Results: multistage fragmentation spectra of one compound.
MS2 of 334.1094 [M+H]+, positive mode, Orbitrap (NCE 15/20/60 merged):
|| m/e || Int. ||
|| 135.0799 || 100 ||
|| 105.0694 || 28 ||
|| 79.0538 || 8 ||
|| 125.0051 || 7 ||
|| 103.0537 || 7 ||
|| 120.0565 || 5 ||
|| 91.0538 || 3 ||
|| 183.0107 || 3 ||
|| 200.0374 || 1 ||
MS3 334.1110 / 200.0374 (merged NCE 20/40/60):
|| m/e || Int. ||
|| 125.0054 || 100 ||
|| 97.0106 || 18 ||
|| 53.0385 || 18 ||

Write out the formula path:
C17H20NO4S+, minus C9H10O gives C8H10NO3S+
{"formula": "C17H19NO4S", "smiles": "COc1ccc(C(C)NC(=O)COC(=O)c2sccc2C)cc1"}
